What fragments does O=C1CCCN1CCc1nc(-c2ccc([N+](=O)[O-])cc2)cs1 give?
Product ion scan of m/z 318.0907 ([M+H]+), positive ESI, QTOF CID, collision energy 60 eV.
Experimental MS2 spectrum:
86.061 (3), 89.039 (2), 90.046 (5), 108.003 (3), 121.011 (3), 122.019 (3), 134.019 (100), 175.046 (5), 186.038 (8), 187.045 (48)
